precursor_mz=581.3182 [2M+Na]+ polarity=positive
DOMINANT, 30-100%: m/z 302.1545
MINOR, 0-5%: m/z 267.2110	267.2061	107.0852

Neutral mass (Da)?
279.1635
Provide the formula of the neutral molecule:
C16H22FNO2
Which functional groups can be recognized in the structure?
amide; alcohol; benzene ring; aryl fluoride
Tentative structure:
CC(CC(=O)N1CC(C(C)O)C1)Cc1cccc(F)c1
Which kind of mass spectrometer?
Bruker timsTOF Pro 2
CE:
stepped 20/40/60 eV
Collision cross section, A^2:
237.6
